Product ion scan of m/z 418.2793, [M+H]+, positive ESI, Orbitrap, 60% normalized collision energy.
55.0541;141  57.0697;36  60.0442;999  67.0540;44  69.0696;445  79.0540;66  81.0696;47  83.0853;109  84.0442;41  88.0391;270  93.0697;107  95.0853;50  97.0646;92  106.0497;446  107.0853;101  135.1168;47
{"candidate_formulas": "C20H34F3N5O (+1.1 ppm), C21H39NO7 (-1.5 ppm), C22H40FNO3S (+1.7 ppm), C19H38F3NO5 (+4.4 ppm); 19 CHNOPSFCl formulas within 5 ppm", "formula": "C21H39NO7", "precursor_ion": "C21H40NO7+", "fragments": "106.0497 C3H8NO3+, 88.0391 C3H6NO2+, 69.0696 C5H9+, 60.0442 C2H6NO+, 55.0541 C4H7+", "class": "Organic acids and derivatives > Carboxylic acids and derivatives > Amino acids, peptides, and analogues", "groups": "carboxylic acid, ester, amide, alcohol", "smiles": "C(C)(C)CCCCC(CC(=O)NC(CO)C(=O)O)OC(=O)CC(O)CCC(C)C", "name": "3-hydroxy-2-[[3-(3-hydroxy-6-methylheptanoyl)oxy-8-methylnonanoyl]amino]propanoic acid"}
